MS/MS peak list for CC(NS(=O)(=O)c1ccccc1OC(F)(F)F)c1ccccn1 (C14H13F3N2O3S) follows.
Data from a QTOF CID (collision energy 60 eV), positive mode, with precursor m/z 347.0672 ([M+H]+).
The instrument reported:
mz_values: [77.039, 78.035, 79.055, 106.066]
intensity_values: [5, 46, 2, 100]
Collision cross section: 166.2
